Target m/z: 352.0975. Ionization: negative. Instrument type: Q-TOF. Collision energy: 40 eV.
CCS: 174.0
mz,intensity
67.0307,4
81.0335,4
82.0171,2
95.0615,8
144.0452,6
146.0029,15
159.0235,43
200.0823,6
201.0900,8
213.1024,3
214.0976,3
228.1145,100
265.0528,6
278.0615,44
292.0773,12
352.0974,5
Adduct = [M-H]-
Neutral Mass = 353.1045
Formula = C15H19N3O5S
Groups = carboxylic acid; methoxy; aniline nitrogen; sulfonamide; benzene ring; imidazole
Smiles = CCn1cncc1S(=O)(=O)Nc1cc(CCC(=O)O)ccc1OC
